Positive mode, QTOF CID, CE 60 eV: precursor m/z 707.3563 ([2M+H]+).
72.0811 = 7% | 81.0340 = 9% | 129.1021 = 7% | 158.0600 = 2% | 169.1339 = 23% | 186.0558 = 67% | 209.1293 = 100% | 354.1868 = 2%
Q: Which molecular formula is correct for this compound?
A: C20H23N3O3
Q: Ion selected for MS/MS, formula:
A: C40H47N6O6+
Q: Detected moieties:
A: amide, tertiary amine, benzene ring, pyridine, furan
Q: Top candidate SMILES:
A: CN(C)CCN(Cc1ccco1)C(=O)Cn1ccc(=O)c2ccccc21
